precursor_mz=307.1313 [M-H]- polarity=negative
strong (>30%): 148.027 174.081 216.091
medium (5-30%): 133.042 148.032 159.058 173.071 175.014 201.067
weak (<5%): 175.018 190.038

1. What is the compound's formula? C15H20N2O5
2. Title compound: methyl 2-[(3-acetamido-4-methoxyphenyl)carbamoyl]butanoate
3. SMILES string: CCC(C(=O)Nc1ccc(OC)c(NC(C)=O)c1)C(=O)OC
4. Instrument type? Bruker timsTOF Pro 2
5. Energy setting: 40 eV
6. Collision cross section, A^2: 177.4
